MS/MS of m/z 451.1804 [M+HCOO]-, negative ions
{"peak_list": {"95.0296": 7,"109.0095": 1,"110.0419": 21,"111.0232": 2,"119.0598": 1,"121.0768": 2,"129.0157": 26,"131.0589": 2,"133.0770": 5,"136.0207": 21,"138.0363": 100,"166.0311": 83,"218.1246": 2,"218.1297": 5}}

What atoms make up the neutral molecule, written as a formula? C20H24F2N4O3
Determine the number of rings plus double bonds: 10
Please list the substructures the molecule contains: amide; benzene ring; pyrazole; aryl fluoride
Proposed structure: CC(C)NC(=O)c1cnn2c1CC(CNC(=O)COc1ccc(F)cc1F)CC2
Instrument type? Bruker timsTOF Pro 2
Energy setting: 60 eV
CCS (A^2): 201.9
